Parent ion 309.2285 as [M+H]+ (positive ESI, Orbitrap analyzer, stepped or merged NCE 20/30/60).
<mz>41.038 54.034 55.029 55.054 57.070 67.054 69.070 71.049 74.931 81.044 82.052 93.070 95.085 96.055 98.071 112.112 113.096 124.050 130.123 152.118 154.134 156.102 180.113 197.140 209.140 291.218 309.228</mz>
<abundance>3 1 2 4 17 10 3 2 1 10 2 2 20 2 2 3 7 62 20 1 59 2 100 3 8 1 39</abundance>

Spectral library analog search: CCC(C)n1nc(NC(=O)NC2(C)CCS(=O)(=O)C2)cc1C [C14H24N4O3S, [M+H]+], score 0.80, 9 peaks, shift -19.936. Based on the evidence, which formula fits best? C16H28N4O2. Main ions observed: 180.113 C9H14N3O+; 154.134 C8H16N3+; 124.050 C5H6N3O+. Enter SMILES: CCCCn1ncc(NC(=O)NCC2CCOC(C)C2)c1C.
